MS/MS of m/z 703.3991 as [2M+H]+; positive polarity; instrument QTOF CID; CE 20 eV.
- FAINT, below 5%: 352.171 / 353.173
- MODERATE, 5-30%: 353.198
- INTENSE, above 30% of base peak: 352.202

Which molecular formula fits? C21H25N3O2.
